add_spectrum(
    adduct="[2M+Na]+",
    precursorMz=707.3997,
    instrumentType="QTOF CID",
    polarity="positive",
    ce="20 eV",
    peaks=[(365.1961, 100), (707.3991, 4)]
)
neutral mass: 342.2056
formula: C19H26N4O2
precursor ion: C38H52N8NaO4+
